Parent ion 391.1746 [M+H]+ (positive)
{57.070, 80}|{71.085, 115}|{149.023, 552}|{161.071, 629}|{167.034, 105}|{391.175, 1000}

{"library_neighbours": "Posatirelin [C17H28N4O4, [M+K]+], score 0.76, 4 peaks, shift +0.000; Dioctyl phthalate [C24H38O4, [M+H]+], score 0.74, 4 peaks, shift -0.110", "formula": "C20H21F3N4O", "precursor_ion": "C20H22F3N4O+", "fragments": "161.071 C9H9N2O+", "smiles": "O=c1[nH]c2ccccc2n1CCN1CCN(c2cccc(C(F)(F)F)c2)CC1", "name": "Flibanserin", "instrument": "Orbitrap ID-X", "collision_energy": "NCE 20%"}
